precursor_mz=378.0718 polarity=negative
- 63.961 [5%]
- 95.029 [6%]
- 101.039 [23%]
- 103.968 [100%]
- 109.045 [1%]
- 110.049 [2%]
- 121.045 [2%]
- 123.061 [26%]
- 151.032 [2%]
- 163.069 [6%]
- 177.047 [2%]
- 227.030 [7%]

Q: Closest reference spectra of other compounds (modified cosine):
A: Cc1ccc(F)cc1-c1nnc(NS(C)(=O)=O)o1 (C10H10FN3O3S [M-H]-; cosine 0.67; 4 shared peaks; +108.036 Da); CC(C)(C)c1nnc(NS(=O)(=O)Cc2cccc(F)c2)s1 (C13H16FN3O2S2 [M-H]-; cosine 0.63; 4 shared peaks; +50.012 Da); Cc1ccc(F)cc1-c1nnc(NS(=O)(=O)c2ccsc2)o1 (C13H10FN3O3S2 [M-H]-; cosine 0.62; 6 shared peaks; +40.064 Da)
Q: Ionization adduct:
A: [M-H]-
Q: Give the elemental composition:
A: C17H15F2N3O3S
Q: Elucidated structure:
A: Cc1ccc(CS(=O)(=O)Nc2nnc(-c3cc(F)ccc3C)o2)cc1F
Q: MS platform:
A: Bruker timsTOF Pro 2
Q: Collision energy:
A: 60 eV
Q: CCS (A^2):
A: 194.4
